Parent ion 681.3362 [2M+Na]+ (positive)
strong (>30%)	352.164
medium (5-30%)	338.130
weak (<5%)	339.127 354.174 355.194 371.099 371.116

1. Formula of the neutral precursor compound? C18H23N3O3
2. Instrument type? Bruker timsTOF Pro 2
3. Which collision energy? stepped 20/40/60 eV
4. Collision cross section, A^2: 263.2
